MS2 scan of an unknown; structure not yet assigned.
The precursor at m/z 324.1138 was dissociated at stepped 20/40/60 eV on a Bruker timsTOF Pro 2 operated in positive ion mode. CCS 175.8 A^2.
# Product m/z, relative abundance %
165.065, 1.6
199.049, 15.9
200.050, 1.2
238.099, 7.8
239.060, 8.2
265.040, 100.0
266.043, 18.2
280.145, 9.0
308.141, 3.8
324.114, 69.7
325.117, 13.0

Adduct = [M+Na]+
Neutral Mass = 301.1238
Precursor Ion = C13H17F2N3NaO3+
Fragments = 265.040 C10H8F2N2NaO3+; 239.060 C9H10F2N2NaO2+; 238.099 C11H13FN3O2+
Formula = C13H17F2N3O3
Rdbe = 6
Groups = amide; imide; aniline nitrogen; urea; benzene ring
Smiles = CC(C)NC(=O)NC(=O)CNc1ccccc1OC(F)F
